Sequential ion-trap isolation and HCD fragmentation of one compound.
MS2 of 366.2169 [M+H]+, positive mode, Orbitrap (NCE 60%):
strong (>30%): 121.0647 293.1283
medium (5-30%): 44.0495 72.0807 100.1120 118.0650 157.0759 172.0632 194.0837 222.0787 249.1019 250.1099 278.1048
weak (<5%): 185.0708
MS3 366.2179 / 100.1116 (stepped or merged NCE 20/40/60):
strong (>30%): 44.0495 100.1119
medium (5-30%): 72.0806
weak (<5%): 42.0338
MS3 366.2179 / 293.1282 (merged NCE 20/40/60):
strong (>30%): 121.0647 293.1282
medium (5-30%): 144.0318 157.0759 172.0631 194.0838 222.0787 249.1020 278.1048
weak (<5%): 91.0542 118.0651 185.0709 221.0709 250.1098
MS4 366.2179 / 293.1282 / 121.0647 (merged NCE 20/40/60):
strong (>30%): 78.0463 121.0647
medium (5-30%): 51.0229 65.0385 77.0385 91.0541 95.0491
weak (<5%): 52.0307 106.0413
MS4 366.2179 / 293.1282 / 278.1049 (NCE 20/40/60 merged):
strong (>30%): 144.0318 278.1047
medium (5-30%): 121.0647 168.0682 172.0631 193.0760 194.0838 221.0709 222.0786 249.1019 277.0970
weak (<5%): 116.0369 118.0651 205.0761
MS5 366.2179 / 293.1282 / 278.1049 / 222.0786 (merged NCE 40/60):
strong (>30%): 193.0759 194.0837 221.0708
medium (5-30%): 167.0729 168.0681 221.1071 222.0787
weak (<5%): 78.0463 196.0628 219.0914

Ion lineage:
C22H28N3O2+, minus C16H14N2O2 gives C6H14N+
C22H28N3O2+, minus C4H11N gives C18H17N2O2+, minus C10H8N2O gives C8H9O+
C22H28N3O2+, minus C4H11N gives C18H17N2O2+, minus CH3 gives C17H14N2O2+, minus C3H4O gives C14H10N2O+
1. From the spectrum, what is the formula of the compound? C22H27N3O2
2. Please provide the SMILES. CCN(CC)CCn1c(=O)c(Cc2ccc(OC)cc2)nc2ccccc21
3. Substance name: Caroverine
